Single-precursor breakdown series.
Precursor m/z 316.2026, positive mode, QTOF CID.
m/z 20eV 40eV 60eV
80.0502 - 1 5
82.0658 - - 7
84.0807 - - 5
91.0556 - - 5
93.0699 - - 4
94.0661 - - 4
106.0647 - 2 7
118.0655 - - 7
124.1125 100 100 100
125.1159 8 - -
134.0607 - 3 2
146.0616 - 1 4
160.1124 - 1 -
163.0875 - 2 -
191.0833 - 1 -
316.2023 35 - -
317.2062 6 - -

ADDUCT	[M+H]+
FRAGMENTS	124.1125 C8H14N+
FORMULA	C18H25N3O2
NAME	3-[2-cyclopropyl-2-(pyrrolidin-1-yl)acetamido]-N,2-dimethylbenzamide
SMILES	c1ccc(C(=O)NC)c(C)c1NC(=O)C(C1CC1)N1CCCC1
